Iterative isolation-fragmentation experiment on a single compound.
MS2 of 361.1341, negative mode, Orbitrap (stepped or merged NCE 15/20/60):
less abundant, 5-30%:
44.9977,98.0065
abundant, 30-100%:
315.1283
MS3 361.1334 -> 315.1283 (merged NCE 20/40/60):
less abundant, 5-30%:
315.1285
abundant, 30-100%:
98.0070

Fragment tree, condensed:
C17H21N4O3S- -(CH2O2)-> C16H19N4OS-
How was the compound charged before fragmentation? [M+HCOO]-. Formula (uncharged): C16H20N4OS. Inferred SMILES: O=C(NCC1CCN(c2ccccn2)CC1)Nc1cccs1.
